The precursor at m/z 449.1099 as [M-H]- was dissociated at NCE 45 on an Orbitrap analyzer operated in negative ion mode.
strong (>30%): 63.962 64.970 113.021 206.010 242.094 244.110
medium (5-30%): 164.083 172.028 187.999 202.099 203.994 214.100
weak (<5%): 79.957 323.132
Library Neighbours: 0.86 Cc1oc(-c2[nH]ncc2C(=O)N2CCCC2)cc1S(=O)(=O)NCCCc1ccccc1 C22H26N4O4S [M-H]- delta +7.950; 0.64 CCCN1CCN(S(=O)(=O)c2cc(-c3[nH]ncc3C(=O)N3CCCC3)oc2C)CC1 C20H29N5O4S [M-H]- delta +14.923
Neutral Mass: 450.1173
Formula: C20H20F2N4O4S
Groups: amide; sulfonamide; benzene ring; pyrrolidine; furan; pyrazole; aryl fluoride
Smiles: Cc1oc(-c2[nH]ncc2C(=O)N2CCCC2)cc1S(=O)(=O)NCc1cc(F)ccc1F
Name: N-[(2,5-DIFLUOROPHENYL)METHYL]-2-METHYL-5-[4-(PYRROLIDINE-1-CARBONYL)-1H-PYRAZOL-5-YL]FURAN-3-SULFONAMIDE
